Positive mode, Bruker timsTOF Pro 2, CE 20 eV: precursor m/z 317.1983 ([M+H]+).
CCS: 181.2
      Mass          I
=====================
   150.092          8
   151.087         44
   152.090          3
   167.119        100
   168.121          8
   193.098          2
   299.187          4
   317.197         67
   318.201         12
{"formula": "C17H24N4O2", "smiles": "COc1c(C)cnc(CNC(=O)c2c(C)n[nH]c2C(C)C)c1C"}
